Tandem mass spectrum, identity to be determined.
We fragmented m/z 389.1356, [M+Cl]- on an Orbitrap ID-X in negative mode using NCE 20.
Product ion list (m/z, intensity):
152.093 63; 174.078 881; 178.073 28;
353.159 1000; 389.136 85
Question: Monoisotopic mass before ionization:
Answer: 354.1665
Question: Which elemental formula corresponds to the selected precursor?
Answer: C15H18ClN10O-
Question: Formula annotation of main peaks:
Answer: 353.159 C15H17N10O-, 174.078 C8H8N5-, 152.093 C6H10N5-
Question: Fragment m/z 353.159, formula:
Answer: C15H17N10O-
Question: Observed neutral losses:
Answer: ClH (hydrogen chloride) to 353.159
Question: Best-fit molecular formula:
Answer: C15H18N10O
Question: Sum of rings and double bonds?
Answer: 12
Question: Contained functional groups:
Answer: urea; benzene ring
Question: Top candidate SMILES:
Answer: Cc1nnnn1-c1cccc(NC(=O)NC2CCc3nnnn3CC2)c1
